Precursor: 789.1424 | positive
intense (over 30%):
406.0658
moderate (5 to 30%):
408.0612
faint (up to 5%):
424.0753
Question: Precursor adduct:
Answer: [2M+Na]+
Question: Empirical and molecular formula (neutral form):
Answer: C16H13ClF3N5O
Question: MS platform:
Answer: Bruker timsTOF Pro 2
Question: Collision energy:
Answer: 20/40/60 eV combined
Question: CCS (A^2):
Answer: 284.2
